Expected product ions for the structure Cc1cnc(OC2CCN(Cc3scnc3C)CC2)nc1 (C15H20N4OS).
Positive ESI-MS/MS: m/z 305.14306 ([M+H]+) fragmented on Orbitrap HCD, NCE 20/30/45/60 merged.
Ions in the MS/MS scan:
112.02123 999 = C5H6NS+
222.06966 348
195.09502 234 = C10H15N2S+
111.05506 229 = C5H7N2O+
305.14335 183 = C15H21N4OS+
85.01022 110
84.08056 99 = C5H10N+
82.06487 41 = C5H8N+
44.97916 30
204.05880 29
70.06476 28 = C4H8N+
176.02744 23
